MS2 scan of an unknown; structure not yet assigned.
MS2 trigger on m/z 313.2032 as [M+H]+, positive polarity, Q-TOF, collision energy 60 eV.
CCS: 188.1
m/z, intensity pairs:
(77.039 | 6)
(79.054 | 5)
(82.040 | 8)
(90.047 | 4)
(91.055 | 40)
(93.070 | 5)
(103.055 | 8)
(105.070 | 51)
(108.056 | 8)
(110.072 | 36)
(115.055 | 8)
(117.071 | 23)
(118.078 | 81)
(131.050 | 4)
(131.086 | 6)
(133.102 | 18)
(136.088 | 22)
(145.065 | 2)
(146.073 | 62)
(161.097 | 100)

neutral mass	312.1950
precursor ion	C18H25N4O+
fragments	161.097 C11H13O+; 136.088 C7H10N3+; 118.078 C9H10+; 117.071 C9H9+; 110.072 C5H8N3+
diagnostic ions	77.039 = phenyl
formula	C18H24N4O
rdbe	9
groups	amide; benzene ring
smiles	CC(NC(=O)c1ccc(C(C)(C)C)cc1)c1nnc2n1CCC2
